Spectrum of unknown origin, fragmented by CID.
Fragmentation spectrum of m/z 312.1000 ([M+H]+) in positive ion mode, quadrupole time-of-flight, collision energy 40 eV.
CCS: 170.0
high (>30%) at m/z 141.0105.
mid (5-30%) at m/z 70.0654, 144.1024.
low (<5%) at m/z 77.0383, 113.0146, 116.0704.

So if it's [M+H]+, the molecule itself is 312.1000 - 1.0073 = 311.0927 Da.
Formula: C15H18ClNO4, +0.9 ppm, RDBE 7 (one of 50 candidates at 10 ppm).
Reading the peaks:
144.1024 C7H14NO2+, loss of C8H5ClO2
141.0105 C7H6ClO+, loss of C8H13NO3
70.0654 C4H8N+, loss of C11H11ClO4; pyrrolinium (proline/pyrrolidine immonium)
Interpreted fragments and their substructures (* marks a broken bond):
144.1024 *N1CCCC1C(=O)OCC
141.0105 *Cc1ccc(O)cc1Cl
70.0654 *C1CCCN1*
Which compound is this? ethyl (2R)-1-[2-(2-chloro-4-hydroxyphenyl)acetyl]pyrrolidine-2-carboxylate, C15H18ClNO4, SMILES C1CCC(C(=O)OCC)N1C(=O)Cc1ccc(O)cc1Cl.
Mirror-image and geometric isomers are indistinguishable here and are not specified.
